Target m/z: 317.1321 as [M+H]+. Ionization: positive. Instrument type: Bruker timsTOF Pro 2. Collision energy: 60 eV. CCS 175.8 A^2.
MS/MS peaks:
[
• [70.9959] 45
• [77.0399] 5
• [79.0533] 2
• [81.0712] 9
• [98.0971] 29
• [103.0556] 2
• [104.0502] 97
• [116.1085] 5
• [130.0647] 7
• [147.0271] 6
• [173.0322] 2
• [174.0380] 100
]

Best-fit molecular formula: C17H20N2O2S. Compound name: 1-(4-hydroxyazepan-1-yl)-2-(2-phenyl-1,3-thiazol-4-yl)ethan-1-one. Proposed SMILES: O=C(Cc1csc(-c2ccccc2)n1)N1CCCC(O)CC1.
